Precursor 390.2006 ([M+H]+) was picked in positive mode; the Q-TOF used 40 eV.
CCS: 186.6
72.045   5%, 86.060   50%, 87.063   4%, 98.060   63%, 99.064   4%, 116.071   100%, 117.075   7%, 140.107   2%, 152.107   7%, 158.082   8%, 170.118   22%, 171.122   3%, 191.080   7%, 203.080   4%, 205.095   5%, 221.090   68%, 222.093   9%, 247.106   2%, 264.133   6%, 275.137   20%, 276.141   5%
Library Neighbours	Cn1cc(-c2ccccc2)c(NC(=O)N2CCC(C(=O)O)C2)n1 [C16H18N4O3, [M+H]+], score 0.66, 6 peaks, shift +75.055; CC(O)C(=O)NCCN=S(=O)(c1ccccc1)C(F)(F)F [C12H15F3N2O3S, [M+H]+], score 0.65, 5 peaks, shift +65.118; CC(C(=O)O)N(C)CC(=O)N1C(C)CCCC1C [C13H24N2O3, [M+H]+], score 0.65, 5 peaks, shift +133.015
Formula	C18H26F3N3O3
Fragments	221.090 C9H12F3N2O+, 170.118 C9H16NO2+, 116.071 C5H10NO2+, 98.060 C5H8NO+, 86.060 C4H8NO+
Smiles	Cc1nn(CC(F)(F)F)c(C)c1C1COCCN1C(=O)CCOCC1CC1
